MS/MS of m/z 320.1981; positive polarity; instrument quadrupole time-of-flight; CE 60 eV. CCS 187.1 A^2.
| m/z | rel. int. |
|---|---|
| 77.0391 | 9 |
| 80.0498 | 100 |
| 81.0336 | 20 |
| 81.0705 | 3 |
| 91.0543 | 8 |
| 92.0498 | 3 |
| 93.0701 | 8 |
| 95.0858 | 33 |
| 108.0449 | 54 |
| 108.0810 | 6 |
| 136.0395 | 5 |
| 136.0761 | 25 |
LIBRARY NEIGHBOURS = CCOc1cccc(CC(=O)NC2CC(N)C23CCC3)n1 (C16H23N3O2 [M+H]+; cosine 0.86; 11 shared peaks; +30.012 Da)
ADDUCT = [M+H]+
FORMULA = C17H25N3O3
FRAGMENTS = 136.0761 C8H10NO+; 108.0449 C6H6NO+; 95.0858 C7H11+; 81.0336 C5H5O+; 80.0498 C5H6N+
GROUPS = amide; pyridine
SMILES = NC(=O)C1CCC(CNC(=O)Cc2cccc(OCC)n2)CC1
NAME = (1r,4r)-4-{[2-(6-ethoxypyridin-2-yl)acetamido]methyl}cyclohexane-1-carboxamide
